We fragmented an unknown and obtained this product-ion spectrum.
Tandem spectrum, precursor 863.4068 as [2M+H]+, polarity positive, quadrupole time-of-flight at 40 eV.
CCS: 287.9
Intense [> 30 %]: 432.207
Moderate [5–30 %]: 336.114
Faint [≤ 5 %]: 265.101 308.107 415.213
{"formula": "C21H29N5O3S", "smiles": "Cc1c(C(=O)NC2CCCCCC2)nnn1-c1cccc2c1CCN(S(C)(=O)=O)C2"}
